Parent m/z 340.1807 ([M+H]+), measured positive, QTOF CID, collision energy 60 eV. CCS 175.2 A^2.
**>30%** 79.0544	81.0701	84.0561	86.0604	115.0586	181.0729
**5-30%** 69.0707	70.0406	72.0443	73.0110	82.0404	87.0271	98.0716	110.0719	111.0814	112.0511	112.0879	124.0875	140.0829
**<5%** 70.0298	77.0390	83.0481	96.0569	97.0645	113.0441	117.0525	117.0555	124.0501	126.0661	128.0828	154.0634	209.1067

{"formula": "C15H25N5O2S", "smiles": "CCn1cnnc1C1CN(C(=O)NCC2(C)CCCS2)CCO1"}
